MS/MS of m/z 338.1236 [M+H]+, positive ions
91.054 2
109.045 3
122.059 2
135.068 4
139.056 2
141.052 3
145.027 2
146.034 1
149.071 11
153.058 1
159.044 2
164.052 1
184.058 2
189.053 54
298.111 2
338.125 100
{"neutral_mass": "337.1150", "formula": "C15H14F3N5O", "fragments": "189.053 C9H8F3O+", "smiles": "COc1ccc(CNc2ccc3nc(C)nn3n2)c(C(F)(F)F)c1", "instrument": "Bruker timsTOF Pro 2", "collision_energy": "20/40/60 eV combined"}
